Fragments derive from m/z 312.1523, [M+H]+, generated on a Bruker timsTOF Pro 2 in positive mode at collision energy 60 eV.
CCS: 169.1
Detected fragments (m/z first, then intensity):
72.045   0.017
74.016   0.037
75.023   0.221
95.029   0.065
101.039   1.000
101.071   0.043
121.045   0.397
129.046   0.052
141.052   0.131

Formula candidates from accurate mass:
C8H19F2N9S (-0.6 ppm), C17H23ClFNO (-0.6 ppm), C15H19F2N3O2 (+1.6 ppm), C9H21N5O7 (+3.0 ppm); 26 CHNOPSFCl formulas within 10 ppm
Deduce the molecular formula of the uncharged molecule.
C15H19F2N3O2
Major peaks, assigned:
141.052 C8H7F2+, 121.045 C8H6F+, 101.071 C4H9N2O+, 101.039 C8H5+, 95.029 C6H4F+, 75.023 C6H3+
Translate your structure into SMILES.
CC(c1cc(F)ccc1F)N(C)CC(=O)N1CCNC(=O)C1
